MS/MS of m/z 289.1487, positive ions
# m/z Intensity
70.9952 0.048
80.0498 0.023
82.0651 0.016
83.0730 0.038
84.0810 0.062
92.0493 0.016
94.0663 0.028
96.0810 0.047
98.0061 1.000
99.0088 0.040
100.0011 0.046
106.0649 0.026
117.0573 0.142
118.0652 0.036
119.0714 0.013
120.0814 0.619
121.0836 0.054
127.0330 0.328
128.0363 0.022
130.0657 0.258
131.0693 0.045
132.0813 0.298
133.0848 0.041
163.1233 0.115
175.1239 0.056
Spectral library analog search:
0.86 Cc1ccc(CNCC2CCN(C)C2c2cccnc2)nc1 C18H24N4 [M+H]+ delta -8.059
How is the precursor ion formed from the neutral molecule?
[M+H]+
Neutral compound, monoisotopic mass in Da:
288.1409
Candidate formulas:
C10H23F2N2O3P (0.0 ppm), C15H20N4S (+1.9 ppm), C17H18F2N2 (-8.3 ppm); 19 CHNOPSFCl formulas within 10 ppm
Which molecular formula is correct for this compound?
C15H20N4S
Key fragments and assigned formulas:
132.0813 C9H10N+, 130.0657 C9H8N+, 127.0330 C5H7N2S+, 120.0814 C8H10N+, 98.0061 C4H4NS+
Assign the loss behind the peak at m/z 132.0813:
C6H11N3S
Putative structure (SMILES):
CN1CCC(CNCc2cscn2)C1c1cccnc1
Which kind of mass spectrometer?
Bruker timsTOF Pro 2
Collision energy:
40 eV
CCS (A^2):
163.3
